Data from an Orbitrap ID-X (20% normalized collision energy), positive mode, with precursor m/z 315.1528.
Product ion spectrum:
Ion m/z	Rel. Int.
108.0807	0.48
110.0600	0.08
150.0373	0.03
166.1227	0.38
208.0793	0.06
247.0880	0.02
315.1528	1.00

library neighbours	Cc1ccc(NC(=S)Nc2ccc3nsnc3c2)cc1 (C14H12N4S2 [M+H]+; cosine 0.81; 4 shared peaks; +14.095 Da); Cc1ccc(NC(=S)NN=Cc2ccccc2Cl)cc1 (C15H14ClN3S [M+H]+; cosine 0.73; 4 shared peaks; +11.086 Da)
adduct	[M+H]+
candidate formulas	C18H22N2OS (+0.8 ppm), C16H24FO3P (+2.6 ppm), C9H23ClN6O4 (-4.5 ppm), C23H19F (-5.0 ppm); 19 CHNOPSFCl formulas within 5 ppm
formula	C18H22N2OS
smiles	CCCCOc1ccc(NC(=S)Nc2ccc(C)cc2)cc1
